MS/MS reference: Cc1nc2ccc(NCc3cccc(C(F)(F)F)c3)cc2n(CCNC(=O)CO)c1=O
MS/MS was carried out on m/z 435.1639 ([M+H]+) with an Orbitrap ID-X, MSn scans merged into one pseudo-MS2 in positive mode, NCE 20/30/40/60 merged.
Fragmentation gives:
large (30-100%):
175.0741 146.0713 102.0548 44.0495
medium (5-30%):
435.1638 360.1314 334.1162 276.1219 201.0897 159.0417 147.0791 45.0335
